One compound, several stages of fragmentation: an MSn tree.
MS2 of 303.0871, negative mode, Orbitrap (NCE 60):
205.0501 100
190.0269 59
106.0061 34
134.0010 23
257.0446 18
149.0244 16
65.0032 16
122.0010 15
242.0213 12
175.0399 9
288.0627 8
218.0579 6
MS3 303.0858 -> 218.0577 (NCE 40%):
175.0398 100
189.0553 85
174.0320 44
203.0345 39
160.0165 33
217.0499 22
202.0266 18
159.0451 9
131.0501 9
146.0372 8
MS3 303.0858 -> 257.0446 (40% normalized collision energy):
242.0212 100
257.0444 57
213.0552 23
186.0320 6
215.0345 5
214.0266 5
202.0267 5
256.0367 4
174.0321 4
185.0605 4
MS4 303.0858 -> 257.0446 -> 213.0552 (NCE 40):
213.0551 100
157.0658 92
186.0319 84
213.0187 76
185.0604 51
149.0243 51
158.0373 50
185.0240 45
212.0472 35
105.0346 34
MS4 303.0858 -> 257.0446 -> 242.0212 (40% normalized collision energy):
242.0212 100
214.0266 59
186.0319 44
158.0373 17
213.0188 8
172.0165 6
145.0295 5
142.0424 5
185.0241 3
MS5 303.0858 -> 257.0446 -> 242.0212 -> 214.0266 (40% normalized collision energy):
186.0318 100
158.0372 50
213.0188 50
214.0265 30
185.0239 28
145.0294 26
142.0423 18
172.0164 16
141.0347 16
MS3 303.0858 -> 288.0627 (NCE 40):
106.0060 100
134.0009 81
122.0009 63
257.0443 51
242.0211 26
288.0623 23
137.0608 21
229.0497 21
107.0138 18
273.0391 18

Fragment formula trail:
C16H15O6- -(C4H5O2)-> C12H10O4-
C16H15O6- -(C2H6O)-> C14H9O5- -(CO2)-> C13H9O3-
C16H15O6- -(C2H6O)-> C14H9O5- -(CH3)-> C13H6O5- -(CO)-> C12H6O4-
C16H15O6- -(CH3)-> C15H12O6-
Which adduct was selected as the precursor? [M-H]-. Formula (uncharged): C16H16O6. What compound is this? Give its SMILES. COC1=CC(=O)CC(C)C12Oc1cc(OC)cc(O)c1C2=O.
